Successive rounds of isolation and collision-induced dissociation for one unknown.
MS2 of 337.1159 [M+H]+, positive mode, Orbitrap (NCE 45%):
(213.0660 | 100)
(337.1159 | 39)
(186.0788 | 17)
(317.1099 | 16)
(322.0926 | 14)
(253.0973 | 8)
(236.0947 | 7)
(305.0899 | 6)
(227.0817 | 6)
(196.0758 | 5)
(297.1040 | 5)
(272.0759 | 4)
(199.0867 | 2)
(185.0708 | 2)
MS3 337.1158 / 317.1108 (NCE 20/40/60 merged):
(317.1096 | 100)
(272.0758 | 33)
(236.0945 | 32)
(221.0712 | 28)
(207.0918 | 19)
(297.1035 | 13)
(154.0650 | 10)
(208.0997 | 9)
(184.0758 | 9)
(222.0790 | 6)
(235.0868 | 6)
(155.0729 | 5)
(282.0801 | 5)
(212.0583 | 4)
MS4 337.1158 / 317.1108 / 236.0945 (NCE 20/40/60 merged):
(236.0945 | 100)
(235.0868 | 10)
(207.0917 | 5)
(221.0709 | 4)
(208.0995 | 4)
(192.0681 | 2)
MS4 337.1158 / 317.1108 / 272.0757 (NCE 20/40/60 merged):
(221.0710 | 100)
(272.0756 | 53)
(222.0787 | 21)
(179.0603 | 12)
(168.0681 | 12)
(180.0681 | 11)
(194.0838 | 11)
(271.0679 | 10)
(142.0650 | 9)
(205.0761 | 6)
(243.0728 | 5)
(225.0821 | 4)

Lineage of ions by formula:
C17H16F3N2O2+, minus FH gives C17H15F2N2O2+, minus C2H3F2O gives C15H12N2O+
C17H16F3N2O2+, minus FH gives C17H15F2N2O2+, minus C2H5O gives C15H10F2N2O+
FORMULA: C17H15F3N2O2
SMILES: COc1ccc(-c2cccnc2)cc1NC(=O)C1(C(F)(F)F)CC1
